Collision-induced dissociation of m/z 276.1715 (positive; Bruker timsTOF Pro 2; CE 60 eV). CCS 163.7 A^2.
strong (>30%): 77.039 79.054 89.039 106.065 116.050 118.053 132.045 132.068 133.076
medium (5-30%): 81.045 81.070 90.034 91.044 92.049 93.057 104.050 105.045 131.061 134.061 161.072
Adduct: [M+H]+
Formula: C15H21N3O2
Name: 2-{1-[({[3-(5-methylfuran-2-yl)-1H-pyrazol-4-yl]methyl}amino)methyl]cyclopropyl}ethan-1-ol
Smiles: c1(-c2n[nH]cc2CNCC2(CCO)CC2)ccc(C)o1
